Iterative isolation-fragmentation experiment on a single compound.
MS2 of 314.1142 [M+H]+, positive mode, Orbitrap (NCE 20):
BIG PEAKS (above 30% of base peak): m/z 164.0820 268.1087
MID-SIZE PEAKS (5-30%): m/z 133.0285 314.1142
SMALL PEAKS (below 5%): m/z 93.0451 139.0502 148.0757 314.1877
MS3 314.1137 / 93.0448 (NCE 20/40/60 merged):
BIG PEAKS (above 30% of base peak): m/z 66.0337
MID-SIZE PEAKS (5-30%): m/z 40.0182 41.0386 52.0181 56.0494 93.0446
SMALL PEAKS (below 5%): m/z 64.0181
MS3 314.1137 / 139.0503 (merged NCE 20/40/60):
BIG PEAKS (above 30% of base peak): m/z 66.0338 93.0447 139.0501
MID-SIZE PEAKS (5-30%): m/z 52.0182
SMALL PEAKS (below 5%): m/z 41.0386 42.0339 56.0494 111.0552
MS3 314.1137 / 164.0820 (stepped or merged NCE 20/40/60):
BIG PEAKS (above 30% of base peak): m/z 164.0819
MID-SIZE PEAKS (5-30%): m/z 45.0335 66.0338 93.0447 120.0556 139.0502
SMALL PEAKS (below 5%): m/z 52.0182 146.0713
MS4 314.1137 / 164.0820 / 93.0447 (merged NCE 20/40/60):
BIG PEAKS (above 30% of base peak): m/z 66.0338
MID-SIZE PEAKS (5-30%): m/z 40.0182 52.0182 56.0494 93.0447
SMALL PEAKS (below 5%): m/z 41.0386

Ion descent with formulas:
C16H16N3O4+, minus C11H11NO4 gives C5H5N2+
C16H16N3O4+, minus C8H6O3 gives C8H10N3O+, minus C3H5NO gives C5H5N2+
Write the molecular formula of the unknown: C16H15N3O4. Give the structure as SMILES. Cc1cc(C(=O)N2CCOc3ccccc3C2C(=O)O)ncn1.
